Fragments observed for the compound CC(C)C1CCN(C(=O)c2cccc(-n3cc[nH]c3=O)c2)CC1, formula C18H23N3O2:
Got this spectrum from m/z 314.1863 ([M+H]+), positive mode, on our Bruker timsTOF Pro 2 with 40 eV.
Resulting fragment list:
STRONG, over 30% | 159.056 [C9H7N2O+], 187.051 [C10H7N2O2+]
MEDIUM, 5 to 30% | 116.050 [C8H6N+]
WEAK, up to 5% | 131.061 [C8H7N2+]
